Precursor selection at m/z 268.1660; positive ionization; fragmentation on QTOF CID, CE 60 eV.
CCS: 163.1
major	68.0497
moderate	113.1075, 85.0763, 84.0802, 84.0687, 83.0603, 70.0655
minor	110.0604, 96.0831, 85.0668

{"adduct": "[M+H]+", "neutral_mass": "267.1583", "precursor_ion": "C13H22N3O3+", "fragments": "113.1075 C6H13N2+, 84.0687 C4H8N2+, 68.0497 C4H6N+", "formula": "C13H21N3O3", "rdbe": "5", "groups": "carboxylic acid, tertiary amine, piperazine", "smiles": "c1(C)noc(C)c1CN1CCN(C(C)C(=O)O)CC1"}
